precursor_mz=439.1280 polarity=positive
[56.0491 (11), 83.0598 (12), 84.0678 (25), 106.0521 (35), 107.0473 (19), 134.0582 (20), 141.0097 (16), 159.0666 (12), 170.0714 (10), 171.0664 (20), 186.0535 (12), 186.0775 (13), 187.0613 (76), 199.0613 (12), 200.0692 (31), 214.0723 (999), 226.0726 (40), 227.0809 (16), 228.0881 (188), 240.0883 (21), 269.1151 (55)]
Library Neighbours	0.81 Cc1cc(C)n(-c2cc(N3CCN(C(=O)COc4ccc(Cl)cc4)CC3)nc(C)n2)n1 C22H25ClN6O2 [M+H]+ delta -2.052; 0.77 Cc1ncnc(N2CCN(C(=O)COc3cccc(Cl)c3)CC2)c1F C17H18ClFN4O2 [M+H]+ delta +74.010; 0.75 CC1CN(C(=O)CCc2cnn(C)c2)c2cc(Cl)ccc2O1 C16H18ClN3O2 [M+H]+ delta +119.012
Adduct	[M+H]+
Formula	C21H19ClN6O3
Fragments	269.1151 C13H13N6O+, 228.0881 C11H10N5O+, 226.0726 C11H8N5O+, 214.0723 C10H8N5O+, 187.0613 C9H7N4O+
Smiles	O=C(COc1ccc(Cl)cc1)N1CCN(c2ccc3nnc(-c4ccco4)n3n2)CC1
Instrument	Orbitrap ID-X
Collision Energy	NCE 60
